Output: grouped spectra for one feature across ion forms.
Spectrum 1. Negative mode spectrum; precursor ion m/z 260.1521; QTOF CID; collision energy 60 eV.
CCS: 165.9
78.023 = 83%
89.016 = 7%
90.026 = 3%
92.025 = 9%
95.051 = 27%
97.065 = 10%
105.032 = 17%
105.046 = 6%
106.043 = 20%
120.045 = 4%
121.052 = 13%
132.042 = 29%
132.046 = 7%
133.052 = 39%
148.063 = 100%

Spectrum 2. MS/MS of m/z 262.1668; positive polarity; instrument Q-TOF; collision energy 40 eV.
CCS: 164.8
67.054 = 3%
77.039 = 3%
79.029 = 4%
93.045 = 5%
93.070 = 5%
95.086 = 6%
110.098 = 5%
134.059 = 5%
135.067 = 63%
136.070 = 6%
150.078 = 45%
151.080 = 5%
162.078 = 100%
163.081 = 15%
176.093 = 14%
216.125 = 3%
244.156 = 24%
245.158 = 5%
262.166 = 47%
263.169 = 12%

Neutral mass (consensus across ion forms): 261.1594 from 260.1521 as [M-H]-; 261.1595 from 262.1668 as [M+H]+
formula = C13H19N5O
fragments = from the [M+H]+ precursor, 244.156 C13H18N5+, 176.093 C8H10N5+, 162.078 C7H8N5+, 150.078 C6H8N5+, 135.067 C6H7N4+
smiles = Cc1nnc2ccc(NCC3CCCCC3O)nn12
